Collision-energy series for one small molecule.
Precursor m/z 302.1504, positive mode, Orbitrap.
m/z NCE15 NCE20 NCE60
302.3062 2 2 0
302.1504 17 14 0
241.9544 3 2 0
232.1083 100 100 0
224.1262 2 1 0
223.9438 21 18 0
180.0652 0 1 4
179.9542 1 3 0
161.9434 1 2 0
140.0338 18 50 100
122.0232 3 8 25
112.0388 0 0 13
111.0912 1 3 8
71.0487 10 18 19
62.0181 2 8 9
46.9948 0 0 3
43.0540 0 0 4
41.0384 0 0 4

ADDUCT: [M+H]+
FORMULA: C16H19N3O3
SMILES: N#CC1CCN(C(=O)c2cccnc2OC2CCOC2)CC1
